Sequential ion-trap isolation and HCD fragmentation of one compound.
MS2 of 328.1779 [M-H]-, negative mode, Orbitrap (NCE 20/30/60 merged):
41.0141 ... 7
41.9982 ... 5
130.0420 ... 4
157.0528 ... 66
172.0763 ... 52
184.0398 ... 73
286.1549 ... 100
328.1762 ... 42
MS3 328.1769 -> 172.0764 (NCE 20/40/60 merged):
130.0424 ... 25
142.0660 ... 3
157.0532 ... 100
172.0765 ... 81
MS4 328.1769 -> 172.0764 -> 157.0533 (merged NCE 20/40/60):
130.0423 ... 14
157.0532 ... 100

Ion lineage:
C17H22N5O2- -(C6H12N4O)-> C11H10NO- -(CH3)-> C10H7NO-
{"formula": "C17H23N5O2", "smiles": "COc1cc(NC(=O)C(N)CCCN=C(N)N)cc2ccccc12", "name": "H-Arg-4MbetaNA"}
